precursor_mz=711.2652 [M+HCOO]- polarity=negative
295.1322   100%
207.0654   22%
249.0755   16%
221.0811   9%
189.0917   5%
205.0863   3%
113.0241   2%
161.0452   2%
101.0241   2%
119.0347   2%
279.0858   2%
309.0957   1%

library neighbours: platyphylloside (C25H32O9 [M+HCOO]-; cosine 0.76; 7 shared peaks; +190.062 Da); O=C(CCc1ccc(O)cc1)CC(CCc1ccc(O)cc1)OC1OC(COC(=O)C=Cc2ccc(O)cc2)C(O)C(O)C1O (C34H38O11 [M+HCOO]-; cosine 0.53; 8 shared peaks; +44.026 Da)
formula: C36H42O12
fragments: 295.1322 C19H19O3-, 249.0755 C13H13O5-, 221.0811 C12H13O4-, 207.0654 C11H11O4-, 189.0917 C12H13O2-
diagnostic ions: 113.0241 = hexuronic-acid or hexose ring fragment
rdbe: 16
groups: ester, ketone, phenol, alcohol, methoxy, glycoside, benzene ring
smiles: COc1ccc(C=CC(=O)OCC2OC(OC(CCc3ccc(O)cc3)CC(=O)CCc3ccc(O)cc3)C(O)C(O)C2O)cc1OC
instrument: Orbitrap ID-X
collision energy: 20% (normalized)
